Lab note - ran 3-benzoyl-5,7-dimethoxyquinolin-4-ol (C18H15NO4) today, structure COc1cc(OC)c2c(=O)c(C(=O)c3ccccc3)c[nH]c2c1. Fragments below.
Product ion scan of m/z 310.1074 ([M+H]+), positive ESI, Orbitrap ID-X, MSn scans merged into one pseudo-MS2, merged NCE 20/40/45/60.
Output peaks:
strong (>30%): 310.108 232.061
medium (5-30%): 294.076 267.089 207.053 192.029 189.042 146.060 131.037 119.049 103.042
